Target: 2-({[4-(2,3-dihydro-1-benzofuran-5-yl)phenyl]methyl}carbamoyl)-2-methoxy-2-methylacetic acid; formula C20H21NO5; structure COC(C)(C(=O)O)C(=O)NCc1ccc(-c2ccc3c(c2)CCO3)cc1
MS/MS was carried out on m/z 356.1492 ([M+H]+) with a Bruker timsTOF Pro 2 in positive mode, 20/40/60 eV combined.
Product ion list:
abundant [over 30%]: 209.097 [C15H13O+]. less abundant [5 to 30%]: 165.070 [C13H9+]	166.078 [C13H10+].
